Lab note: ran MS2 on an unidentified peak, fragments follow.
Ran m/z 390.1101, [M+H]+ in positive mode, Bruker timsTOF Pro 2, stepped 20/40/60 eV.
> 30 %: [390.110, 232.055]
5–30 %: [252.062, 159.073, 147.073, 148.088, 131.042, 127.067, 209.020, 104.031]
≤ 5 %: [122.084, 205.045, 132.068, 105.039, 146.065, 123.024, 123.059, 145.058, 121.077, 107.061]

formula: C16H18F3N3O3S
groups: sulfonamide; benzene ring; morpholine; pyrazole; aryl fluoride
name: 4-{[4-(difluoromethyl)-1,3-dimethyl-1H-pyrazol-5-yl]sulfonyl}-3-(4-fluorophenyl)morpholine
smiles: Cc1nn(C)c(S(=O)(=O)N2CCOCC2c2ccc(F)cc2)c1C(F)F
